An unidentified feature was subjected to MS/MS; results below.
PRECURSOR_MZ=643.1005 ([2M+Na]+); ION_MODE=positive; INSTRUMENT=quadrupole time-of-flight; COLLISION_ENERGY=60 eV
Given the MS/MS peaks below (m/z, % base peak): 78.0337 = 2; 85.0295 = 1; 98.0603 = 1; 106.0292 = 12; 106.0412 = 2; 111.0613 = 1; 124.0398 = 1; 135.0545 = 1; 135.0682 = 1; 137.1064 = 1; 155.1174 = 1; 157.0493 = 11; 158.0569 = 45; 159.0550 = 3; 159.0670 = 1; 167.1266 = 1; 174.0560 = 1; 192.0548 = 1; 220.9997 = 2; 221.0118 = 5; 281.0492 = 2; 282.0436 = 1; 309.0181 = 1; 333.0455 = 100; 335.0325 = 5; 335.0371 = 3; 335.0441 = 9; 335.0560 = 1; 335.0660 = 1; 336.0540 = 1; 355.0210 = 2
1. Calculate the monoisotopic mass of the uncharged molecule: 310.0558
2. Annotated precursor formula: C24H28N8NaO4S4+
3. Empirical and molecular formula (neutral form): C12H14N4O2S2
4. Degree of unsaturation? 8
5. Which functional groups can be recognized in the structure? nitrile; sulfonamide; thiophene; pyrazole
6. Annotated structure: Cc1cc(S(=O)(=O)Nc2nn(C)c(C)c2C#N)sc1C
